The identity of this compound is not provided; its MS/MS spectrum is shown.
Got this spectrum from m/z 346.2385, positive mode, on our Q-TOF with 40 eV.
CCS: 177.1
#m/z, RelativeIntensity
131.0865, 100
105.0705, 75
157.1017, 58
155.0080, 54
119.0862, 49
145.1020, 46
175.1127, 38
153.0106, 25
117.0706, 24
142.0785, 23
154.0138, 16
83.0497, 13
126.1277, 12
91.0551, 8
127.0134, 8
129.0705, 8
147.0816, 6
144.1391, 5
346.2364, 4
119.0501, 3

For [M+H]+ the neutral molecule weighs 346.2385 - 1.0073 = 345.2312.
My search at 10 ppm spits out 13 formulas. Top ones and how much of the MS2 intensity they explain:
C21H31NO3 +2.4 ppm, 82%
C19H28FN5 -4.8 ppm, 71%
C15H32N5O2P +5.4 ppm, 34%
C14H28FN7O2 +6.9 ppm, 34%
C16H29F2N5O -8.1 ppm, 32%
Checked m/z 175.1127 again - fits C12H15O+ under C21H31NO3, nothing fits under C19H28FN5.
C21H31NO3 explains the most fragment signal, so it is taken as the formula (+2.4 ppm, 7 rings plus double bonds).
Peak-by-peak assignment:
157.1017 C12H13+, loss of C9H19NO3
145.1020 C11H13+, loss of C10H19NO3
131.0865 C10H11+, loss of C11H21NO3
119.0862 C9H11+, loss of C12H21NO3
105.0705 C8H9+, loss of C13H23NO3
Everything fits Cc1ccccc1C1(C(=O)N2CCC(O)CC(C)(C)C2)CCOCC1, a C21H31NO3 molecule.
